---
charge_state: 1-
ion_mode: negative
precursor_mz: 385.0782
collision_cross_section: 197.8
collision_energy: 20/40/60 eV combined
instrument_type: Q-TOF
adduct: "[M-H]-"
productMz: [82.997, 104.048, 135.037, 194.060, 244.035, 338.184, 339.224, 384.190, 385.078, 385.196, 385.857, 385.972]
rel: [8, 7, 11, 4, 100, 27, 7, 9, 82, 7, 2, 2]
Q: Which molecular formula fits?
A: C18H15FN4O3S
Q: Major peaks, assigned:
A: 244.035 C12H7FN3S-
Q: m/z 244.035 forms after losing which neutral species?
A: C6H7NO3
Q: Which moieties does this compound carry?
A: carboxylic acid, amide, benzene ring, pyrrolidine, thiophene, aryl fluoride
Q: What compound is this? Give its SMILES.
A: O=C(O)C1CCCN1C(=O)c1nc(-c2cccs2)n(-c2ccc(F)cc2)n1
